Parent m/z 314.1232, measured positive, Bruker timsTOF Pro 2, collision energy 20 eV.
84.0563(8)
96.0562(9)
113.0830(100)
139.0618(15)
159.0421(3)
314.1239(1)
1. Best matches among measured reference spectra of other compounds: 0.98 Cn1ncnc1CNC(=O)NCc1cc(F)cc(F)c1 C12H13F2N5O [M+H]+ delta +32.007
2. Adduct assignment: [M+H]+
3. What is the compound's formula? C13H14F3N5O
4. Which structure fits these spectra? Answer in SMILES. C(=O)(NCc1ncnn1C)NC(C)c1cc(F)c(F)c(F)c1
